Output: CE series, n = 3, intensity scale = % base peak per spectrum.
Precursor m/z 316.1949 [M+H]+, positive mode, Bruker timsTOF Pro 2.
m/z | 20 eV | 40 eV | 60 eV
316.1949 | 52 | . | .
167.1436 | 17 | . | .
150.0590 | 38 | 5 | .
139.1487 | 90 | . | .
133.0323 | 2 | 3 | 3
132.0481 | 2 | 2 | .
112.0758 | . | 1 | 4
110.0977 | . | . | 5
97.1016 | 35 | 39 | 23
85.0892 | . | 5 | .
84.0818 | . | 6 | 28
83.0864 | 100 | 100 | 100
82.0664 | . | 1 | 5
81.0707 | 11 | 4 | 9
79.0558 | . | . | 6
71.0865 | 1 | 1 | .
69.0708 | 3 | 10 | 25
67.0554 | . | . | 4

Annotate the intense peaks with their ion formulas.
167.1436 C11H19O+; 150.0590 C5H12NO2S+; 139.1487 C10H19+; 97.1016 C7H13+; 84.0818 C5H10N+; 83.0864 C6H11+; 81.0707 C6H9+; 69.0708 C5H9+
What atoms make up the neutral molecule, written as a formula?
C16H29NO3S
Molecular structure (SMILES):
CCCCC1CCC(C(=O)NCCC2CS(=O)(=O)C2)CC1
